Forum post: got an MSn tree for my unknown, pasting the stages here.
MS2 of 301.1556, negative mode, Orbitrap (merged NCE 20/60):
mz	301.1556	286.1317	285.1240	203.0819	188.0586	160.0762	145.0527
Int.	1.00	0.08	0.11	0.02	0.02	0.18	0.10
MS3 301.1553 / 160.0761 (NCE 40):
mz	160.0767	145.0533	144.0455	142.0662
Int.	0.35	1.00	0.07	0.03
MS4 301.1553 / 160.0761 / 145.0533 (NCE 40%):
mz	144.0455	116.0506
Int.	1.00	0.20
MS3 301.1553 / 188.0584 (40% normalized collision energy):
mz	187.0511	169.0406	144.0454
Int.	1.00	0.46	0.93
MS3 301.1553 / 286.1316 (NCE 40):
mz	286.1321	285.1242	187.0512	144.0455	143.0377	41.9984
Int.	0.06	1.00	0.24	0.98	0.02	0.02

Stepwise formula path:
C17H21N2O3-, minus C7H11NO2 gives C10H10NO-, minus CH3 gives C9H7NO-
C17H21N2O3-, minus C7H13O gives C10H8N2O2-
C17H21N2O3-, minus CH3 gives C16H18N2O3-
ADDUCT: [M-H]-
FORMULA: C17H22N2O3
SMILES: CC1(C)C(=O)Nc2ccc(C(=O)NC3CCC(O)CC3)cc21
